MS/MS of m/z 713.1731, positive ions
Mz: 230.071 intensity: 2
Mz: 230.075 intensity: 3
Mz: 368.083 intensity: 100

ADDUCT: [2M+Na]+
FORMULA: C17H13F2N3O3
GROUPS: amide, phenol, benzene ring, aryl fluoride
SMILES: Cc1nc(C(NC(=O)c2cc(F)ccc2O)c2ccccc2F)no1
INSTRUMENT: Bruker timsTOF Pro 2
COLLISION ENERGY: 40 eV
CCS: 257.1
